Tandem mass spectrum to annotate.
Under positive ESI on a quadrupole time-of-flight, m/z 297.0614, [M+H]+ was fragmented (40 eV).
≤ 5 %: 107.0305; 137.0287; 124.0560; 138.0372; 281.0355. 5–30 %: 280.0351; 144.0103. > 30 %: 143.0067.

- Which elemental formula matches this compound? C14H11ClF2N2O
- Annotation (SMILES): c1(C(N)=O)ccc(NCc2ccc(F)c(Cl)c2)cc1F
- Title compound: 4-{[(3-chloro-4-fluorophenyl)methyl]amino}-2-fluorobenzamide
